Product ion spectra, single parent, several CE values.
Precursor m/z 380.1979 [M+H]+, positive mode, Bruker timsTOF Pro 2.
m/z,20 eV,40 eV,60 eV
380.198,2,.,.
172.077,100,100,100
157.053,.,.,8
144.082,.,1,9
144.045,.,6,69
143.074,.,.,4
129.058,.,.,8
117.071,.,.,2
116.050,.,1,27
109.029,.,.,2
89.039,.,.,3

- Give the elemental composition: C22H25N3O3
- SMILES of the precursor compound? CCn1cc(C(=O)N2CCC(NC(=O)c3ccoc3C)CC2)c2ccccc21
- Name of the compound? N-[1-(1-ethyl-1H-indole-3-carbonyl)piperidin-4-yl]-2-methylfuran-3-carboxamide
